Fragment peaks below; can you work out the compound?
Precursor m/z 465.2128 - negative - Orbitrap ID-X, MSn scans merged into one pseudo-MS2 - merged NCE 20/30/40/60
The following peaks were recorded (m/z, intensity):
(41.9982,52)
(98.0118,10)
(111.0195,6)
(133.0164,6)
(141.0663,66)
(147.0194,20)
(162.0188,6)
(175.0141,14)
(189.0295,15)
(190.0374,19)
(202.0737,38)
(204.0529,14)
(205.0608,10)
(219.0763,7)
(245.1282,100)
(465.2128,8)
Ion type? [M-H]-. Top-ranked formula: C25H30N4O5. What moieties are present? amide, methoxy, benzene ring, pyrimidine. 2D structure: COc1cc2ncn(CC(=O)NC(C(=O)NCCc3ccccc3)C(C)C)c(=O)c2cc1OC.
